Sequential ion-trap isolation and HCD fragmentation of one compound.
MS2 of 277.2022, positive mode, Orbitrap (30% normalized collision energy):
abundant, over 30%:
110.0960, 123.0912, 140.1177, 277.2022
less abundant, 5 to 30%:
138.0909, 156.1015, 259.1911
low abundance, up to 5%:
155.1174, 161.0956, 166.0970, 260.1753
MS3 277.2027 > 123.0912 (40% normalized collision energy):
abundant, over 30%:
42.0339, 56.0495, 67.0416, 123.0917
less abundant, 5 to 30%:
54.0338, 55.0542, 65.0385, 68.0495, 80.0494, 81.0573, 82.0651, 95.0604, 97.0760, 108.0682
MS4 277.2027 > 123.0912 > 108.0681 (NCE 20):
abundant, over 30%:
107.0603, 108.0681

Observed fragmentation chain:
C15H25N4O+ -(C8H14N2O)-> C7H11N2+ -(CH3)-> C6H8N2+
Adduct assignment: [M+H]+. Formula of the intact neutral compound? C15H24N4O. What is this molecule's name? rac-(3aR,6aS)-N-[2-(1,5-dimethyl-1H-pyrazol-3-yl)ethyl]-octahydrocyclopenta[b]pyrrole-3a-carboxamide. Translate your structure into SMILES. Cc1cc(CCNC(=O)C23CCCC2NCC3)nn1C.
